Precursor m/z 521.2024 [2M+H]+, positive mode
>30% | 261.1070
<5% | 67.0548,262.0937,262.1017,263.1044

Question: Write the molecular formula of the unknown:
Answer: C14H16N2OS
Question: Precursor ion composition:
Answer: C28H33N4O2S2+
Question: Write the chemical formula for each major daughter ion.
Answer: 261.1070 C14H17N2OS+
Question: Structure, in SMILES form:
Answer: N#Cc1ccsc1C(=O)N1CC2CCCCC2C1
Question: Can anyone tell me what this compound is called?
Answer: 2-(octahydro-1H-isoindole-2-carbonyl)thiophene-3-carbonitrile
Question: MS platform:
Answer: Bruker timsTOF Pro 2
Question: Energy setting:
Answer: 40 eV
Question: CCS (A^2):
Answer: 226.2
